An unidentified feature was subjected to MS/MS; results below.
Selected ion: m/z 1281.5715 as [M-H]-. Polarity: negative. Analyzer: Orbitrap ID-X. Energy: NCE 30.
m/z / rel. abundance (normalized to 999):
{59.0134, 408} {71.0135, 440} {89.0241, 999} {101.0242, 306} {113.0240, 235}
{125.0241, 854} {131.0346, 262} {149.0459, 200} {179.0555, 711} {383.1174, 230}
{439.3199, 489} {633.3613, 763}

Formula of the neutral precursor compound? C59H94O30
Output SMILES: CC1(C)CCC2(C(=O)OC3OC(COC4OC(COC5OC(CO)C(O)C(O)C5O)C(O)C(O)C4O)C(O)C(OC4OC(CO)C(O)C(O)C4O)C3O)C(O)CC3(C)C(=CCC4C5(C)CCC(OC6OCC(O)C(O)C6O)C(C)(C(=O)O)C5CCC43C)C2C1
